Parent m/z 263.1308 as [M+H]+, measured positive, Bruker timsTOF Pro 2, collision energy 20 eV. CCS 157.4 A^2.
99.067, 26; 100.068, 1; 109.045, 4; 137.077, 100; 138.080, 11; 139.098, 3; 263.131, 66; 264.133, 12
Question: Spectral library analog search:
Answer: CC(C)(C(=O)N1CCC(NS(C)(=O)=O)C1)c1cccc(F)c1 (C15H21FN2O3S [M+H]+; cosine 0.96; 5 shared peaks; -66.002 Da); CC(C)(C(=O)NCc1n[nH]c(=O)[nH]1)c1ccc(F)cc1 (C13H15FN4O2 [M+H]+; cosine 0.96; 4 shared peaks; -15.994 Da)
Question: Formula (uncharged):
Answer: C13H15FN4O
Question: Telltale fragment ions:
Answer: 109.045 = fluorobenzyl
Question: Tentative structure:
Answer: Cn1cnnc1NC(=O)C(C)(C)c1ccc(F)cc1
